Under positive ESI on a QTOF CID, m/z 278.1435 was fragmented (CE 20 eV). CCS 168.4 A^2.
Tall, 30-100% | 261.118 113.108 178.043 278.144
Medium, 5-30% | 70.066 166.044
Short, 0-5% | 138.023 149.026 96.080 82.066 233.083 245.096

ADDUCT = [M+H]+
FORMULA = C13H19N5S
SMILES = Cn1cc(-c2csc(CN3CCC(N)CC3)n2)cn1
